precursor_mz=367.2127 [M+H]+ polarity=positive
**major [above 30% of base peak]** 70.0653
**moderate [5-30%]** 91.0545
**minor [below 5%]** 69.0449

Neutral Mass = 366.2056
Formula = C21H26N4O2
Precursor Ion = C21H27N4O2+
Fragments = 91.0545 C7H7+; 70.0653 C4H8N+; 69.0449 C3H5N2+
Smiles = O=C(C1CCCN1C(=O)Cc1ccccc1)N1CCC(n2ccnc2)CC1
Instrument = Orbitrap ID-X
Collision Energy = 60% (normalized)
